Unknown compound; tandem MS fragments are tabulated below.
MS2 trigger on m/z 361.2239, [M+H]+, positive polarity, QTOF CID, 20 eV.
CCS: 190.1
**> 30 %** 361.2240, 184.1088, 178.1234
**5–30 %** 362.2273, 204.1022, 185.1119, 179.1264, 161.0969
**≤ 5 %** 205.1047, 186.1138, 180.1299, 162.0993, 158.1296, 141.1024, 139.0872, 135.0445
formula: C19H28N4O3
smiles: COc1ccc(C2CCCN2C(=O)NC2CCN(CC(N)=O)CC2)cc1
